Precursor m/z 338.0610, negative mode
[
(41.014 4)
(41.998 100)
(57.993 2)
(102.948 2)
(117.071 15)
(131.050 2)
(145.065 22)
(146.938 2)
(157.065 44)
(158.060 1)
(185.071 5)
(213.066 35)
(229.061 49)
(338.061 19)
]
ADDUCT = [M-H]-
NEUTRAL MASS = 339.0678
FORMULA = C17H13N3O3S
SMILES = Cc1ccc2c(C)c(C(=O)Nc3nonc3-c3cccs3)oc2c1
NAME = 3,6-dimethyl-N-[4-(2-thienyl)-1,2,5-oxadiazol-3-yl]-1-benzofuran-2-carboxamide
INSTRUMENT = Orbitrap ID-X, MSn scans merged into one pseudo-MS2
COLLISION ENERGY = NCE 20/30/40/60 merged
